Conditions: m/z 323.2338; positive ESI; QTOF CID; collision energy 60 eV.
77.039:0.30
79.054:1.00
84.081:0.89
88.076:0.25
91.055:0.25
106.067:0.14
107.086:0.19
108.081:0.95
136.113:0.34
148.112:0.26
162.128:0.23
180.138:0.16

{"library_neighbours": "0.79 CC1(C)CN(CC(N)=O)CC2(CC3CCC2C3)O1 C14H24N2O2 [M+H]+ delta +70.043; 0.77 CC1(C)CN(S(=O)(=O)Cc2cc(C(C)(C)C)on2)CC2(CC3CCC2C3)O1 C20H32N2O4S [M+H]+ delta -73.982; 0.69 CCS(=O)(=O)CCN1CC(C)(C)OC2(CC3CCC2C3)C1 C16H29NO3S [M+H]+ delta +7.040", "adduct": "[M+H]+", "candidate_formulas": "C18H30N2O3 (+2.7 ppm), C16H32F2N2S (+3.4 ppm), C16H27FN6 (-5.0 ppm), C23H30O (-9.8 ppm); 15 CHNOPSFCl formulas within 10 ppm", "formula": "C18H30N2O3", "fragments": "136.113 C9H14N+, 108.081 C7H10N+, 84.081 C5H10N+, 79.054 C6H7+, 77.039 C6H5+", "smiles": "CC1(C)CN(CC(=O)N2CCOCC2)CC2(CC3CCC2C3)O1", "name": "2-[(1S,2R,4R)-6',6'-dimethylspiro[bicyclo[2.2.1]heptane-2,2'-morpholin]-4'-yl]-1-(morpholin-4-yl)ethan-1-one"}
